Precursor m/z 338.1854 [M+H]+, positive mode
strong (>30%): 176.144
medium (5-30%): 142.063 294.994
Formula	C20H23N3O2
Fragments	176.144 C12H18N+
Groups	amide; benzene ring; pyridine
Smiles	CC(C)c1ccc2c(c1)CCCN2C(=O)CNC(=O)c1cccnc1
Instrument	Bruker timsTOF Pro 2
Collision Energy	20 eV
